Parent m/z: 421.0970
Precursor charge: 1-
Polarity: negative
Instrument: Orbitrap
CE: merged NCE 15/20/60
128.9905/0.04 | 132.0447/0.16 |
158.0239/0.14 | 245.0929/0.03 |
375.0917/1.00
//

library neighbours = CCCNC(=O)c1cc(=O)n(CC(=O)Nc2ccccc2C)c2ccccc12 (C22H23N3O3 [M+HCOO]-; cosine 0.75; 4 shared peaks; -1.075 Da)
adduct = [M+HCOO]-
formula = C19H18ClFN2O3
fragments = 375.0917 C19H17ClFN2O3-
groups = amide, benzene ring, morpholine, aryl fluoride, aryl chloride
smiles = O=C(Nc1ccc(CC(=O)N2CCOCC2)cc1)c1ccc(F)cc1Cl
